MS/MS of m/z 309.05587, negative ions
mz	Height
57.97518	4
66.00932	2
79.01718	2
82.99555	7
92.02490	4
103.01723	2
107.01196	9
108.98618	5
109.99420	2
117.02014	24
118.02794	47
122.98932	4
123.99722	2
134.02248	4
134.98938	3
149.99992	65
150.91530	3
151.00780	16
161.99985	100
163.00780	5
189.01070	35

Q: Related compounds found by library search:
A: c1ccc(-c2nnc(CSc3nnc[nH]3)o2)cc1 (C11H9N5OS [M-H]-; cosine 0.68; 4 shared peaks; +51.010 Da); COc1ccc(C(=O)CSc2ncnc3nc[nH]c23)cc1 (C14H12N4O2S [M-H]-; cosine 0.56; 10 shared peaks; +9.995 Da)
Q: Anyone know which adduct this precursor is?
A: [M-H]-
Q: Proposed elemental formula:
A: C14H10N6OS
Q: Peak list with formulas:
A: 149.99992 C5H2N4S-, 118.02794 C5H2N4-, 117.02014 C5HN4-
Q: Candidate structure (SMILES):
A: c1ccc(-c2nnc(CSc3ncnc4nc[nH]c34)o2)cc1
Q: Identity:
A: 6-{[(5-phenyl-1,3,4-oxadiazol-2-yl)methyl]sulfanyl}-9H-purine
Q: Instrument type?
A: Orbitrap ID-X
Q: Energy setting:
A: 60% (normalized)
